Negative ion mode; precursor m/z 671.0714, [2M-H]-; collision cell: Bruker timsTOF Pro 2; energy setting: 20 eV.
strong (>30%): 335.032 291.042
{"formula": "C12H11F3N2O4S", "groups": "carboxylic acid, amide, lactam, thiophene, trifluoromethyl", "smiles": "O=C(O)c1ccc(C(=O)NC2CCN(CC(F)(F)F)C2=O)s1"}
